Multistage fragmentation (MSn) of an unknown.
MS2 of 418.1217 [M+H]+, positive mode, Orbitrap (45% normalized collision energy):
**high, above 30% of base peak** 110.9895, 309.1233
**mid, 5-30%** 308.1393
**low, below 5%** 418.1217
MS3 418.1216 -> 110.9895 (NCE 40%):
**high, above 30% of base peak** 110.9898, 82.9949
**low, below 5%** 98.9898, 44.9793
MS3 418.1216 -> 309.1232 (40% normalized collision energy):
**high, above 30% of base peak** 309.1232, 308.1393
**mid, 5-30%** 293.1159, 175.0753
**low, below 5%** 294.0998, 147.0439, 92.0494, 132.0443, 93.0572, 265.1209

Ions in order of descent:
C23H20N3O3S+ -(C18H17N3O2)-> C5H3OS+
1. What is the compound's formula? C23H19N3O3S
2. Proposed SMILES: COc1ccc(-c2c(NC(=O)c3cccs3)n(-c3ccccc3)nc(C)c2=O)cc1
